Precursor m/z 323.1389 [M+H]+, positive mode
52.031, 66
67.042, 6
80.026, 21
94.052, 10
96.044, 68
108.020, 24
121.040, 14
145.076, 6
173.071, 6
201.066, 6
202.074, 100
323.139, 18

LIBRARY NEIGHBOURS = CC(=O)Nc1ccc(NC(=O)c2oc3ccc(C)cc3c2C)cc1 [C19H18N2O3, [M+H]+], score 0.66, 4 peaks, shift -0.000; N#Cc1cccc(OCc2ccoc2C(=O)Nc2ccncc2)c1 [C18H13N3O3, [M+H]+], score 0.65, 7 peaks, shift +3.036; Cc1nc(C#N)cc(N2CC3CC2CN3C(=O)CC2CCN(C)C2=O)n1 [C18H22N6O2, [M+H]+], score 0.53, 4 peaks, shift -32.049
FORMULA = C19H18N2O3
PRECURSOR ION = C19H19N2O3+
SMILES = c1cnccc1NC(=O)c1ccc(COc2cc(C)ccc2C)o1
INSTRUMENT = Orbitrap ID-X, MSn scans merged into one pseudo-MS2
COLLISION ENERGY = merged NCE 20/30/40/60
